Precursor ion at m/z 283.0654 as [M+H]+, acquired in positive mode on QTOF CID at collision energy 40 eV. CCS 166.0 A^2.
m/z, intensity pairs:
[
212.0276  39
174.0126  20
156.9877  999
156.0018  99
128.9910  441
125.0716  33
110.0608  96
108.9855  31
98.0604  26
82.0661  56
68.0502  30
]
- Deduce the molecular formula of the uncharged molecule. C13H12ClFN2O2
- Can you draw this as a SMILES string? O=C(NCc1c(C)noc1C)c1ccc(Cl)c(F)c1
